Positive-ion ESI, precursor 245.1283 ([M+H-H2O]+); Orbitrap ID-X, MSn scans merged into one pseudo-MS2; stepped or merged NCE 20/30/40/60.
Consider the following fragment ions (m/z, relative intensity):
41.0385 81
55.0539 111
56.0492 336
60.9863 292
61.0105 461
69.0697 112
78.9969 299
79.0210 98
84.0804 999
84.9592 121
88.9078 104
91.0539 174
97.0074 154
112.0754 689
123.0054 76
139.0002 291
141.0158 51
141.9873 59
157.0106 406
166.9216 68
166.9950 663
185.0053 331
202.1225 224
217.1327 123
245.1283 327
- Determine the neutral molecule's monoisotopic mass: 262.1317
- m/z 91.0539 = C7H7+
- Elemental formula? C14H18N2O3
- Suggested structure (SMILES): Cc1cccc(NC(=O)N2CCCC(C(=O)O)C2)c1
